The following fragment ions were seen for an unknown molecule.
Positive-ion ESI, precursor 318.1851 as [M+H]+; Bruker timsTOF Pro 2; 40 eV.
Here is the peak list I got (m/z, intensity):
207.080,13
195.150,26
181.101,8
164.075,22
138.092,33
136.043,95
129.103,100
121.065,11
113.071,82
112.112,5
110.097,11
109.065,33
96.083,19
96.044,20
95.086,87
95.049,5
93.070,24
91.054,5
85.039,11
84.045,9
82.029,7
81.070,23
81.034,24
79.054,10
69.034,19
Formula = C14H27N3O3S
Smiles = CCN(CCCNC(=O)N1CC2C(C1)C2(C)C)S(C)(=O)=O
